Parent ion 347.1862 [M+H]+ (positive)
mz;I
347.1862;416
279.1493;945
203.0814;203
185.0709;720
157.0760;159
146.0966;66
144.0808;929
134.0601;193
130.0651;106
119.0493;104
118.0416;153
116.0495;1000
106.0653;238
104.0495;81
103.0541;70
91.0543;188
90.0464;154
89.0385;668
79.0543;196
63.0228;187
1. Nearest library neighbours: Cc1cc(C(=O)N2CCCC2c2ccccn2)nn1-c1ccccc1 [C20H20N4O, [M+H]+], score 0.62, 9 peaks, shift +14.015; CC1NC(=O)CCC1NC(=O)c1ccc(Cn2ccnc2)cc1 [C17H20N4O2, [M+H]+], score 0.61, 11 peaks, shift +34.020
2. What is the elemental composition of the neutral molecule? C21H22N4O
3. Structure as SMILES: CC(C)c1ccc(C=NNC(=O)c2cccc(Cn3cccn3)c2)cc1
4. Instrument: Orbitrap ID-X, MSn scans merged into one pseudo-MS2
5. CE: stepped or merged NCE 20/30/40/60
